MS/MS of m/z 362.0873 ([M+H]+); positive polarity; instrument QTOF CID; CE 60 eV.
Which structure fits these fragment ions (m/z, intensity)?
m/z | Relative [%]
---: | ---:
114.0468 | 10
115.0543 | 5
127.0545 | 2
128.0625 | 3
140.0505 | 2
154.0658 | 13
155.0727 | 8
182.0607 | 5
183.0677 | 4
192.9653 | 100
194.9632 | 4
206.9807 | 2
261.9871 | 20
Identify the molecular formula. C17H20BrN3O
What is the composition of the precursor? C17H21BrN3O+
Deduced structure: N1(C(=O)c2ccc(-c3ccccc3Br)n2C)CCC(CN)C1
